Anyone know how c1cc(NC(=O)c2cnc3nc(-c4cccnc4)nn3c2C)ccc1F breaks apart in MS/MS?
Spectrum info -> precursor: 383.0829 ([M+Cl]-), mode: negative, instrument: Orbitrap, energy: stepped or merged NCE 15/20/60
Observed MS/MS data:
(106.040,3)|(117.045,4)|(184.062,3)|(208.062,4)|(209.070,10)|(210.078,100)|(347.106,91)
